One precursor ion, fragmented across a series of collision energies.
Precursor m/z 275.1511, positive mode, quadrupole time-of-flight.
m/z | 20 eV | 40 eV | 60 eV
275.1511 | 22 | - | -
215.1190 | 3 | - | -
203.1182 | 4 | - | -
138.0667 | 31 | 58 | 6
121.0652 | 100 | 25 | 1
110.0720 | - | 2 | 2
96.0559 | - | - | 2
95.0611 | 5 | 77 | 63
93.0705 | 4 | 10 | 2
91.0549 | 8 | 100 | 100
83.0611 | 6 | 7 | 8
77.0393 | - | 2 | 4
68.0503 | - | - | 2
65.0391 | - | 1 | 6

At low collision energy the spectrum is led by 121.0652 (C8H9O+); at high energy, 91.0549 (C7H7+) takes over.
adduct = [M+H]+
fragments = 138.0667 C6H8N3O+, 121.0652 C8H9O+, 95.0611 C5H7N2+, 91.0549 C7H7+
formula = C14H18N4O2
smiles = c1(OC)ccccc1CNC(=O)NCc1ccnn1C
